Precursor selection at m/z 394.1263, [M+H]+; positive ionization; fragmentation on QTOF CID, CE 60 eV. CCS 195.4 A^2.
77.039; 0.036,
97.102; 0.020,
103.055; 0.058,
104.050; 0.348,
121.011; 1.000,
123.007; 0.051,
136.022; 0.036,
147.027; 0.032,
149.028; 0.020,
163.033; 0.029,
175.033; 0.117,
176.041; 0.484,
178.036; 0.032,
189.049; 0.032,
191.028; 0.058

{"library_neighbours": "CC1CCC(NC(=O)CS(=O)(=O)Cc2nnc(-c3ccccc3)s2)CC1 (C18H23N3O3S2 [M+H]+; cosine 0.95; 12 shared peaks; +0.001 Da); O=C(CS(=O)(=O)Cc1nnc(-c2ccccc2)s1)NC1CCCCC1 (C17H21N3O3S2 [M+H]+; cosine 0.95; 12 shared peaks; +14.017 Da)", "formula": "C18H23N3O3S2", "fragments": "176.041 C9H8N2S+, 175.033 C9H7N2S+, 104.050 C7H6N+, 77.039 C6H5+", "smiles": "CC1CCCCC1NC(=O)CS(=O)(=O)Cc1nnc(-c2ccccc2)s1"}
